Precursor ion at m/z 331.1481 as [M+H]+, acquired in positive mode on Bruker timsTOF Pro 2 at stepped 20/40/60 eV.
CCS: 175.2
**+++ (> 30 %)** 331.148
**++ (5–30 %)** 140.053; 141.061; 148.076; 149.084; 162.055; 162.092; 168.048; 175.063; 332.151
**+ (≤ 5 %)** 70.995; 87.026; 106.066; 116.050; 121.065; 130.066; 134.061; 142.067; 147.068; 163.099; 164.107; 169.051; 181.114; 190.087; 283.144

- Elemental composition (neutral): C18H22N2O2S
- Molecular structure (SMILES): COc1cccc2c1N(C(=O)c1sc(C(C)C)nc1C)CCC2
